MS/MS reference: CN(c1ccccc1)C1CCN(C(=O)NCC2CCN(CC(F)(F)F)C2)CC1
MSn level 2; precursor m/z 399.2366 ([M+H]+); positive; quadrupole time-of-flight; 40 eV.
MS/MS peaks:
209.0901|1000 "C8H12F3N2O+", 189.1032|81 "C11H13N2O+", 166.0848|142 "C7H11F3N+", 164.0690|441 "C7H9F3N+", 146.0968|21 "C10H12N+", 108.0811|24 "C7H10N+", 84.0812|103 "C5H10N+"
Collision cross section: 191.2
